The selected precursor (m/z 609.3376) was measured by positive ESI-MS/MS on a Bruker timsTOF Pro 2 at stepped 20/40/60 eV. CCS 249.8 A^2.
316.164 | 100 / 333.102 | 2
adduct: [2M+Na]+
formula: C15H23N3O3
fragments: 316.164 C15H23N3NaO3+
